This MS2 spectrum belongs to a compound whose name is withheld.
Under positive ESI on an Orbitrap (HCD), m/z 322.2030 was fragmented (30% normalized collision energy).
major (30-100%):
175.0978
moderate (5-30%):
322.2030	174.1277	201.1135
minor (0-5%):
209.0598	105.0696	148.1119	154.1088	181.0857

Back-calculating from [M+H]+, 322.2030 - 1.0073 yields a neutral mass of 321.1957 Da.
There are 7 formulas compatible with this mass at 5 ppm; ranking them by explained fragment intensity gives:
C19H23N5 +1.2 ppm, 96%
C16H24FN5O -2.4 ppm, 96%
C18H28ClN3 -4.5 ppm, 9%
Fragment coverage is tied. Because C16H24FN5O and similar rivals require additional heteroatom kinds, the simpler C19H23N5 is chosen (+1.2 ppm; RDBE 11).
Which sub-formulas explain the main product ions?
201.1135 C11H13N4+, loss of C8H11N
175.0978 C9H11N4+, loss of C10H13N
174.1277 C12H16N+, loss of C7H8N4
105.0696 C8H9+, loss of C11H15N5
The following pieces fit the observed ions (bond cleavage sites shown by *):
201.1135 *CCN(CC*)c1nccn2nc(C)cc12
174.1277 *CCN(CC*)CCc1ccccc1
105.0696 *CCc1ccccc1
This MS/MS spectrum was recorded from Cc1cc2c(N3CCN(CCc4ccccc4)CC3)nccn2n1, which has the formula C19H23N5.
